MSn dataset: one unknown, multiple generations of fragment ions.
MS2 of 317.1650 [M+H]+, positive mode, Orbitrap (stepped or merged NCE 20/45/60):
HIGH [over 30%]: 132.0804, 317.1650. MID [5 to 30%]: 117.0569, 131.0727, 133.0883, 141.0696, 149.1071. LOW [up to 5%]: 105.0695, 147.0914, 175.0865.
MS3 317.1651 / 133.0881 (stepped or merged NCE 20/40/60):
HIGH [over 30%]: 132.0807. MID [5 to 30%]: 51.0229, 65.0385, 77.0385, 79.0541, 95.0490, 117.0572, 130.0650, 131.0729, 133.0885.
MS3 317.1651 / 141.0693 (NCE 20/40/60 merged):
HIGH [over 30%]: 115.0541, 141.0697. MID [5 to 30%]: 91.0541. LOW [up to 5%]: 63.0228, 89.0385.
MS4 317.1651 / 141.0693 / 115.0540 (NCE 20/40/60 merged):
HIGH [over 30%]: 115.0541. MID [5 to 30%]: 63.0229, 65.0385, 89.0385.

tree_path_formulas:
C21H21N2O+, minus C12H10NO gives C9H11N+
C21H21N2O+, minus C10H12N2O gives C11H9+, minus C2H2 gives C9H7+
{"formula": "C21H20N2O", "smiles": "O=C(Cc1cccc2ccccc12)NCc1ccc(C2CC2)nc1"}
